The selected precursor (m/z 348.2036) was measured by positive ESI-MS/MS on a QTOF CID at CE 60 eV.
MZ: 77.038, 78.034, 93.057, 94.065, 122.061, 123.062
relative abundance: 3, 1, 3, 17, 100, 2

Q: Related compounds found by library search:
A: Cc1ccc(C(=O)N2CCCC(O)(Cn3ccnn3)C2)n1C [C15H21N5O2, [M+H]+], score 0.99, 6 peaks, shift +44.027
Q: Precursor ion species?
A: [M+H]+
Q: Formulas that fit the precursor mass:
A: C17H25N5O3 (+1.7 ppm), C16H30ClN3O3 (-3.6 ppm), C13H29F3N3O2P (+4.0 ppm), C11H27F2N5O5 (-4.9 ppm), C12H23F2N9O (-8.8 ppm); 24 CHNOPSFCl formulas within 10 ppm
Q: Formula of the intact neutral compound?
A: C17H25N5O3
Q: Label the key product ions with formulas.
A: 122.061 C7H8NO+; 94.065 C6H8N+; 93.057 C6H7N+; 77.038 C6H5+
Q: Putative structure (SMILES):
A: Cc1ccc(C(=O)NCC2CC(c3nn(C)c(=O)n3C)CC2O)n1C
